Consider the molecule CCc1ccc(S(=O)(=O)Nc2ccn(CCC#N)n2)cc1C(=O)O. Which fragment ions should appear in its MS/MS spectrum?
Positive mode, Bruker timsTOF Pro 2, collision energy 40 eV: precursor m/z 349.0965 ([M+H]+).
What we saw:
96.0563 100
136.0751 94
132.0577 74
278.0592 41
135.0671 36
157.0893 31
214.0976 27
184.0856 25
212.0835 23
197.0262 21
156.0809 14
131.0507 14
Ion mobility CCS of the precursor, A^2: 178.8
